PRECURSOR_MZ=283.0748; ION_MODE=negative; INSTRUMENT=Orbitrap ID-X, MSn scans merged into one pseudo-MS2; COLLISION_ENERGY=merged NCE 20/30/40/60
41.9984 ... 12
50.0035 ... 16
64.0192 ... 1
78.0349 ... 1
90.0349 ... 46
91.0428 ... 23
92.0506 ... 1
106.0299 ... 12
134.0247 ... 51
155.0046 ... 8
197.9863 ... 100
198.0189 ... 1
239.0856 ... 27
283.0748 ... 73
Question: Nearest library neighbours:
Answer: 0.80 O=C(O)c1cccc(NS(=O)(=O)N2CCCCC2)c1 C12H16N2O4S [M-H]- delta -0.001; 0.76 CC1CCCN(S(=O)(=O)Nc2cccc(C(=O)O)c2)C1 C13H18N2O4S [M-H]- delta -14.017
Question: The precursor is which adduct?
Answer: [M-H]-
Question: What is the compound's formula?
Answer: C12H16N2O4S
Question: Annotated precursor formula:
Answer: C12H15N2O4S-
Question: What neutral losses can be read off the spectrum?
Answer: CO2 (carbon dioxide) to 239.0856, C5H11N (piperidine) to 197.9863
Question: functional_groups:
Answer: carboxylic acid, aniline nitrogen, sulfonamide, benzene ring, piperidine
Question: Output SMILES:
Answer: O=C(O)c1ccccc1NS(=O)(=O)N1CCCCC1
